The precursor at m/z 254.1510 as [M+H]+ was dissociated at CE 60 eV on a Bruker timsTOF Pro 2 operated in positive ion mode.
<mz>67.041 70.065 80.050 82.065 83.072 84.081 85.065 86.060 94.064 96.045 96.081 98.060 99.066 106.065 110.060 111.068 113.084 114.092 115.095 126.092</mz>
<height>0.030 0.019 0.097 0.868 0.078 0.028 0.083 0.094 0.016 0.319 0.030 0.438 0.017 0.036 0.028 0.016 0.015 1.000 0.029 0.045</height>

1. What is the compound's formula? C12H19N3O3
2. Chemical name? 2-(methoxymethyl)-1-[(5-methyl-1,3-oxazol-2-yl)methyl]pyrrolidine-2-carboxamide
3. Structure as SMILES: COCC1(C(N)=O)CCCN1Cc1ncc(C)o1
